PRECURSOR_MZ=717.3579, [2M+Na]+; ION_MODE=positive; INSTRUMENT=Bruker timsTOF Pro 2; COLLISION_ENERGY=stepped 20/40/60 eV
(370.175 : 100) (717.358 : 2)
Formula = C18H25N3O4
Precursor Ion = C36H50N6NaO8+
Fragments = 370.175 C18H25N3NaO4+
